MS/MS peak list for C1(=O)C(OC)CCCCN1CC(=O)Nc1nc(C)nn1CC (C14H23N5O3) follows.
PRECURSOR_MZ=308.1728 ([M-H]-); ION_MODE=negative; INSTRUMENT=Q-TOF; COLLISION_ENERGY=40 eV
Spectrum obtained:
97.0526 100 C3H5N4-
123.0308 7 C4H3N4O-
125.0828 24 C5H9N4-
142.0866 2 C7H12NO2-
151.0620 4 C6H7N4O-
180.0883 3 C7H10N5O-
224.1045 2
248.1515 3 C12H18N5O-
252.1470 6 C11H18N5O2-
280.1421 10 C12H18N5O3-
280.1780 8 C13H22N5O2-
308.1743 15 C14H22N5O3-
CCS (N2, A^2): 179.0
